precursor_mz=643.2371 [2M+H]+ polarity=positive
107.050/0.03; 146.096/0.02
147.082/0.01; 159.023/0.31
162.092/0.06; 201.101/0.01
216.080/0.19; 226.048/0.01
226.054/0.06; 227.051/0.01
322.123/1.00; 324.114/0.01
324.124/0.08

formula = C15H19N3O3S
fragments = 226.054 C10H12NO3S+, 216.080 C8H14N3O2S+, 162.092 C10H12NO+
smiles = Cc1c(S(=O)(=O)N2Cc3ccccc3OC(C)C2)cnn1C
instrument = Bruker timsTOF Pro 2
collision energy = stepped 20/40/60 eV
ccs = 238.8
